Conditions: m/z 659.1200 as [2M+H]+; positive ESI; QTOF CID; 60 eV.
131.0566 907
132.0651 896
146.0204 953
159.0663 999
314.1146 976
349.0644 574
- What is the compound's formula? C16H12ClN3O3
- What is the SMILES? O=C(Cc1n[nH]c2ccccc12)Nc1cc(Cl)cc(C(=O)O)c1
- What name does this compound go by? 3-chloro-5-[2-(1H-indazol-3-yl)acetamido]benzoic acid
